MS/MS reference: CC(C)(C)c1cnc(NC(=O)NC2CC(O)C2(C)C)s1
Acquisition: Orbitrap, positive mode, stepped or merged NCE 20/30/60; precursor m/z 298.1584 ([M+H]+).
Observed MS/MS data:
**over 30%** 157.0793,298.1585
**5 to 30%** 101.0165,142.0559,183.0589
**up to 5%** 57.0696,81.0697,141.0480,187.0866
